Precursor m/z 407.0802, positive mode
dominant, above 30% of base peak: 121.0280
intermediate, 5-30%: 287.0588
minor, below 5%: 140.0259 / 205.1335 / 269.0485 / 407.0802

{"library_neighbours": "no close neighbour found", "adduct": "[M+H]+", "formula": "C22H15ClN2O4", "precursor_ion": "C22H16ClN2O4+", "fragments": "287.0588 C15H12ClN2O2+; 140.0259 C7H7ClN+; 121.0280 C7H5O2+", "class": "Anilides", "smiles": "O=C(Nc1ccc(Cl)cc1CN1C(=O)c2ccccc2C1=O)c1ccccc1O", "name": "CPPHA", "instrument": "Orbitrap ID-X", "collision_energy": "NCE 15"}
